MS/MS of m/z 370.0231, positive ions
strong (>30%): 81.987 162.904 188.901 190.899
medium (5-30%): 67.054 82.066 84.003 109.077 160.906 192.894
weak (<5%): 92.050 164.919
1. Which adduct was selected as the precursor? [M+H]+
2. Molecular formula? C14H16BrN3O2S
3. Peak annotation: 188.901 C5H2BrOS+, 160.906 C4H2BrS+, 109.077 C6H9N2+, 84.003 C4H4S+, 81.987 C4H2S+
4. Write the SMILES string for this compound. CCc1nc(C2(NC(=O)c3csc(Br)c3)CCCC2)no1
5. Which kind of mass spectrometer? Bruker timsTOF Pro 2
6. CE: 60 eV
7. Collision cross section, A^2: 177.2
